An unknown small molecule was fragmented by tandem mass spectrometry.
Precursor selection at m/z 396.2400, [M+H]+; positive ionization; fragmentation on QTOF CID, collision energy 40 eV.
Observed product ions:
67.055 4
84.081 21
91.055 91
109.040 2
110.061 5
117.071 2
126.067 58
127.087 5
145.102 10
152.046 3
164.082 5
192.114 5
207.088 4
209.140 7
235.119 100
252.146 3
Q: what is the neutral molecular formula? C22H29N5O2. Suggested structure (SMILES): COc1ccnc(NC2CCN(C(=O)NC(c3ccccc3)C3CCC3)CC2)n1.
